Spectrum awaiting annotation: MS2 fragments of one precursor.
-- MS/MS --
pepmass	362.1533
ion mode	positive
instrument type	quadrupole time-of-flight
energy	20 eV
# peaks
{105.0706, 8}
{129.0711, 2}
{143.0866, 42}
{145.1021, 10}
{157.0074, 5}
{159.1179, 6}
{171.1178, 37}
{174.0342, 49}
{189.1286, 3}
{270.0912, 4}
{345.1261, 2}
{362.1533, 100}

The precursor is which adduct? [M+H]+
Neutral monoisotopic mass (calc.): 361.1460
Precursor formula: C18H24N3O3S+
What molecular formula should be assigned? C18H23N3O3S
How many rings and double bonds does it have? 9
Proposed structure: C(Nc1ncccc1S(N)(=O)=O)C1(c2ccccc2C)CCOCC1
